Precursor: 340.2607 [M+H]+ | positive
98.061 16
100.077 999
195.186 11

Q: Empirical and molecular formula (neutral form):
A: C18H33N3O3
Q: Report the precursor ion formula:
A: C18H34N3O3+
Q: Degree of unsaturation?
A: 4
Q: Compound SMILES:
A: CC1CCC(O)(CN2CCN(C(=O)CN3CCOCC3)CC2)CC1
Q: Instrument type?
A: Bruker timsTOF Pro 2
Q: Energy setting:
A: 40 eV
Q: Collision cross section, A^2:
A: 193.9
